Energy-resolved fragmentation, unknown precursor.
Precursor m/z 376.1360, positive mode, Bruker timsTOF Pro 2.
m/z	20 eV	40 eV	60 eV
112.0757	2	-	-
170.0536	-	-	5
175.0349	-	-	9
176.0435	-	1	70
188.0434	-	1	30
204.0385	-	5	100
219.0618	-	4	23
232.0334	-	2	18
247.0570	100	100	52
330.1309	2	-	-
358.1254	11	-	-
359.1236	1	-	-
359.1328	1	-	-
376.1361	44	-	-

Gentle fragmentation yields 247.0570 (C14H9F2O2+) as the main ion, while stronger fragmentation makes 204.0385 (C12H6F2O+) the main ion.
- In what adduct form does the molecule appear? [M+H]+
- Which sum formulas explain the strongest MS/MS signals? 358.1254 C20H18F2NO3+, 247.0570 C14H9F2O2+, 232.0334 C13H6F2O2+, 219.0618 C13H9F2O+, 204.0385 C12H6F2O+, 188.0434 C12H6F2+, 176.0435 C11H6F2+
- Formula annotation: C20H19F2NO4
- Give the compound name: 1-{2',3-difluoro-4'-methoxy-[1,1'-biphenyl]-4-carbonyl}piperidine-3-carboxylic acid
- Structural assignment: C1CC(C(=O)O)CN(C(=O)c2ccc(-c3ccc(OC)cc3F)cc2F)C1
